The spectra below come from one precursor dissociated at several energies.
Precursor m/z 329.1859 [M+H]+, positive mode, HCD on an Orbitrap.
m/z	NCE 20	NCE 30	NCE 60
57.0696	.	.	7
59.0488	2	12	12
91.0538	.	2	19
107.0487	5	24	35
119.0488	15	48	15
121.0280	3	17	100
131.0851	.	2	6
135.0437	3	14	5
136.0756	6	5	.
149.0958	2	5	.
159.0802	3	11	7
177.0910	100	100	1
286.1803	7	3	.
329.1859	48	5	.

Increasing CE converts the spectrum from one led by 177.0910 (C11H13O2+) to one led by 121.0280 (C7H5O2+).
Fragments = 177.0910 C11H13O2+; 159.0802 C11H11O+; 135.0437 C8H7O2+; 121.0280 C7H5O2+; 119.0488 C8H7O+; 107.0487 C7H7O+; 91.0538 C7H7+; 59.0488 C3H7O+
Formula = C19H24N2O3
Smiles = CCCCOc1ccccc1C(=O)Nc1onc2c1CC(C)CC2
